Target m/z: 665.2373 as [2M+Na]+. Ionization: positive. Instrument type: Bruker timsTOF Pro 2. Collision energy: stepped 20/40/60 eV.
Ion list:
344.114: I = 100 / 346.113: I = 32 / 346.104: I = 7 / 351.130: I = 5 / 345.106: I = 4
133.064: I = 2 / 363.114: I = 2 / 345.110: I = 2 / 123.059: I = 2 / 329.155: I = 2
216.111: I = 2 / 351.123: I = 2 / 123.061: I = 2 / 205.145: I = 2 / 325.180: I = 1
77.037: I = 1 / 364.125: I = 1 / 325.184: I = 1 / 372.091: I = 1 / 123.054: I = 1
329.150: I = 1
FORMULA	C16H20ClN3O2
PRECURSOR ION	C32H40Cl2N6NaO4+
FRAGMENTS	344.114 C16H20ClN3NaO2+
SMILES	CCC(CNC(=O)c1cn(C)nc1C)Oc1ccccc1Cl
